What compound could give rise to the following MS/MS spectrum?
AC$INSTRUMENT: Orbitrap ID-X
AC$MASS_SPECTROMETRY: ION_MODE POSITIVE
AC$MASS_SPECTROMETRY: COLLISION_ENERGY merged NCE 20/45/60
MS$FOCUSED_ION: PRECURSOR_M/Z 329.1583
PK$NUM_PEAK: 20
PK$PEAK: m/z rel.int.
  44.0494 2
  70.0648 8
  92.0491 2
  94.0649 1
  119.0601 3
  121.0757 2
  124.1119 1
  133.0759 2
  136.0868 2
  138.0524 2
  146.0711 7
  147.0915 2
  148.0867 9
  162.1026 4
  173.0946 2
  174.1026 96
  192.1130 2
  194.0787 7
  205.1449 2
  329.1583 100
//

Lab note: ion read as [M+H]+, so M = 329.1583 - 1.0073 = 328.1510 Da.
formula_candidates=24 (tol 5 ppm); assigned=C15H19F3N4O; error=-0.2 ppm; rdbe=7
Top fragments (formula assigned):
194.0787 C8H11F3NO+, loss of C7H9N3
174.1026 C10H12N3+, loss of C5H8F3NO
148.0867 C8H10N3+, loss of C7H10F3NO
146.0711 C8H8N3+, loss of C7H12F3NO
70.0648 C4H8N+, loss of C11H12F3N3O
Product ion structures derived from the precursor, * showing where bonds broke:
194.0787 *CC(C*)N(C)C(=O)CCC(F)(F)F
174.1026 *C1CN(c2cc3c(nn2)CCC3)C1
The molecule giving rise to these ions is N(C)(C(=O)CCC(F)(F)F)C1CN(c2cc3c(nn2)CCC3)C1 (C15H19F3N4O).
